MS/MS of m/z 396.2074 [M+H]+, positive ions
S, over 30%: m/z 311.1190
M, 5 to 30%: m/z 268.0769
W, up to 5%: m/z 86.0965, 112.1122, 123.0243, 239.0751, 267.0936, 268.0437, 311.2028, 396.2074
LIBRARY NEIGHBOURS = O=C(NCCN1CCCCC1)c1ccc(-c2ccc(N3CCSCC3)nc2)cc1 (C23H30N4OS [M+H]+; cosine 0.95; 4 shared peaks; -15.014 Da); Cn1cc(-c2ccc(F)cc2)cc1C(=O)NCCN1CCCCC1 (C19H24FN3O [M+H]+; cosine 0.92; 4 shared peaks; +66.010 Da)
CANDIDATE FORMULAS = C18H26F5N3O (+1.3 ppm), C15H27F6N3O2 (-1.6 ppm), C23H26FN3O2 (-2.0 ppm), C16H31FN3O5P (+4.0 ppm), C13H30ClN9OS (+4.7 ppm); 33 CHNOPSFCl formulas within 5 ppm
FORMULA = C23H26FN3O2
FRAGMENTS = 311.1190 C18H16FN2O2+, 268.0769 C16H11FNO2+, 123.0243 C7H4FO+, 112.1122 C7H14N+
NEUTRAL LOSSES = C5H11N (piperidine) to 311.1190
RDBE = 12
GROUPS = amide, tertiary amine, benzene ring, piperidine, aryl fluoride
SMILES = O=C(NCCN1CCCCC1)c1ccc2c(c1)N(C(=O)c1ccc(F)cc1)CC2
INSTRUMENT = Orbitrap ID-X
COLLISION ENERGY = NCE 45%
